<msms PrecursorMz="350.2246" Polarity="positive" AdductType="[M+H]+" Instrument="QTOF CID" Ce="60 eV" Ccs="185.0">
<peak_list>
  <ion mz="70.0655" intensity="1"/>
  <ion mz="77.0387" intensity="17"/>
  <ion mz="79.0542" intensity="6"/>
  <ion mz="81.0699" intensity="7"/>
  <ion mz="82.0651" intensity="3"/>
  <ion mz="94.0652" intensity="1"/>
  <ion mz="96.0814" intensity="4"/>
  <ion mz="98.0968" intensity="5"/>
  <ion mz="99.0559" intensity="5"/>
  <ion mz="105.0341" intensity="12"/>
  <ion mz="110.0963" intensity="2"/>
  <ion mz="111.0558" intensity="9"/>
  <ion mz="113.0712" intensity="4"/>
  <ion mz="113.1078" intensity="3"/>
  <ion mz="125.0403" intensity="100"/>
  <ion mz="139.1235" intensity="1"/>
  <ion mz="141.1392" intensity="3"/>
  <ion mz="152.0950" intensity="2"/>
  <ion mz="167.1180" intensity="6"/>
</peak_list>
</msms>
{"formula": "C19H28FN3O2", "smiles": "C12CCC(CCN(C(=O)NCc3ccc(OC(C)C)c(F)c3)C1)N2C", "name": "N-{[3-fluoro-4-(propan-2-yloxy)phenyl]methyl}-9-methyl-3,9-diazabicyclo[4.2.1]nonane-3-carboxamide"}
